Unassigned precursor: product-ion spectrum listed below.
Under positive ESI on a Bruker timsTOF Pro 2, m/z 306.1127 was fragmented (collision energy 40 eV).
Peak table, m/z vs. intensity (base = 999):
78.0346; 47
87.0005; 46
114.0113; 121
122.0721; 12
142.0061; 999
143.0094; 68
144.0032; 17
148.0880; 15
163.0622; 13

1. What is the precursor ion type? [M+H]+
2. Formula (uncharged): C14H16ClN5O
3. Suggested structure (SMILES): Cn1cc(Cl)cc1C(=O)N1CCN(c2cccnn2)CC1
